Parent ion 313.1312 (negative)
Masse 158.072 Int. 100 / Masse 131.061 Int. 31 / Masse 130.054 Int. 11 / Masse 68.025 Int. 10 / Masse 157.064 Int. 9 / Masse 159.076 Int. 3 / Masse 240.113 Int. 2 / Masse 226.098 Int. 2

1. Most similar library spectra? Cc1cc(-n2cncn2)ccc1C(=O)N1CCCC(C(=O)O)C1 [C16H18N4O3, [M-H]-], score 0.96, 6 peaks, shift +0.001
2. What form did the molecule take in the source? [M-H]-
3. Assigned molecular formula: C16H18N4O3
4. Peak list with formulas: 158.072 C9H8N3-; 68.025 C2H2N3-
5. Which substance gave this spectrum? 1-[2-methyl-4-(1H-1,2,4-triazol-1-yl)benzamido]cyclopentane-1-carboxylic acid
6. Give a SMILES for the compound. Cc1cc(-n2cncn2)ccc1C(=O)NC1(C(=O)O)CCCC1
7. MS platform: Bruker timsTOF Pro 2
8. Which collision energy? 40 eV
9. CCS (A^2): 181.5
